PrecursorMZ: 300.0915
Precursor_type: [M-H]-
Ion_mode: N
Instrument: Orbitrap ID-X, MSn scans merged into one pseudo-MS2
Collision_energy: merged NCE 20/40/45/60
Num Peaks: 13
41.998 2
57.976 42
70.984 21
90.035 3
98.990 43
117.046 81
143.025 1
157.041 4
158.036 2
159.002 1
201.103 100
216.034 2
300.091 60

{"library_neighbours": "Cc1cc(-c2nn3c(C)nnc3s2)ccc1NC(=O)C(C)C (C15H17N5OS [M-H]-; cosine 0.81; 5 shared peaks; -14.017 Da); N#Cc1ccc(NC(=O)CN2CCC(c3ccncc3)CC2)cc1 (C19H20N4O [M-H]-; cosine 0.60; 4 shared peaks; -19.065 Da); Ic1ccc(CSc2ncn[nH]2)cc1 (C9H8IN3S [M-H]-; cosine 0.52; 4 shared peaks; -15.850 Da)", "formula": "C14H15N5OS", "smiles": "CC(C)CC(=O)Nc1cccc(-c2nn3cnnc3s2)c1", "name": "3-methyl-N-[3-([1,2,4]triazolo[3,4-b][1,3,4]thiadiazol-6-yl)phenyl]butanamide"}
